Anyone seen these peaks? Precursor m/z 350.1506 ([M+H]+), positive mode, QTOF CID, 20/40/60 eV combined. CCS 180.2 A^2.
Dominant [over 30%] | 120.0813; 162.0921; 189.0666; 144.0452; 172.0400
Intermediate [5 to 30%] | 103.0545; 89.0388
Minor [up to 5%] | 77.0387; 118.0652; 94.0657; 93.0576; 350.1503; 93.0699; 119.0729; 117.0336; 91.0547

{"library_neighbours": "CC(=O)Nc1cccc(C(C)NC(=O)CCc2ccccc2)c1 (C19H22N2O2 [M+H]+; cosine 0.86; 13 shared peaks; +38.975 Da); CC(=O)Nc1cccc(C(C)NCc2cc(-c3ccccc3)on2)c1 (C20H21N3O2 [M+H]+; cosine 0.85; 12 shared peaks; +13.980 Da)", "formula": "C20H19N3O3", "fragments": "189.0666 C10H9N2O2+, 172.0400 C10H6NO2+, 162.0921 C10H12NO+, 144.0452 C9H6NO+, 120.0813 C8H10N+, 118.0652 C8H8N+, 103.0545 C8H7+, 77.0387 C6H5+", "groups": "amide; benzene ring; pyridine", "name": "N-[1-(3-acetamidophenyl)ethyl]-1-oxo-1,2-dihydroisoquinoline-3-carboxamide", "smiles": "CC(=O)Nc1cccc(C(C)NC(=O)c2cc3ccccc3c(=O)[nH]2)c1"}
